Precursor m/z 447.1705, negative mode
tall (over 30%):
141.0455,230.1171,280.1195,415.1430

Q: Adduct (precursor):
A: [M-H]-
Q: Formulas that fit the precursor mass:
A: C24H25ClN6O (-0.1 ppm), C21H28N4O5S (-0.6 ppm), C17H24F4N8S (-0.7 ppm), C12H27F6N6O3P (-1.9 ppm), C18H35ClF2N2O2S2 (-4.2 ppm); 105 CHNOPSFCl formulas within 5 ppm
Q: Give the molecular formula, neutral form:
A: C24H25ClN6O
Q: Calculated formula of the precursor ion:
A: C24H24ClN6O-
Q: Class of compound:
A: Phenylpiperidines
Q: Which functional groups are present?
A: methoxy; primary amine; aniline nitrogen; benzene ring; indole; piperidine; pyrimidine
Q: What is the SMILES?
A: C1(N)CCN(c2ccc(Nc3ncc(Cl)c(-c4c[nH]c5ccccc45)n3)c(OC)c2)CC1
Q: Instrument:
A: Orbitrap ID-X
Q: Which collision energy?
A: NCE 60%
